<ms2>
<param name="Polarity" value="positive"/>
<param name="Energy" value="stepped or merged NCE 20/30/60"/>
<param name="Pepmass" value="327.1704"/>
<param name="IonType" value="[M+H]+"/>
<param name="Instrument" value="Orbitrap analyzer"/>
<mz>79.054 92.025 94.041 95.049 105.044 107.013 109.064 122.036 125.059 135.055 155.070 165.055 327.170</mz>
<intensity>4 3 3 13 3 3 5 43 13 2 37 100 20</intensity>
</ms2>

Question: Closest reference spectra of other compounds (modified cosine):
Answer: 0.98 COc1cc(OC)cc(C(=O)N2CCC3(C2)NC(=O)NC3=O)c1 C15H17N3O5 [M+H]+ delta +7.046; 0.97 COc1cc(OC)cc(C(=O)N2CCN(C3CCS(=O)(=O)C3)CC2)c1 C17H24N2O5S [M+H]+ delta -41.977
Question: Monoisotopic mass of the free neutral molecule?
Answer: 326.1630
Question: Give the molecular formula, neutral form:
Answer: C19H22N2O3
Question: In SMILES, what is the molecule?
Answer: COc1cc(OC)cc(C(=O)N2CCC(Nc3ccccc3)C2)c1
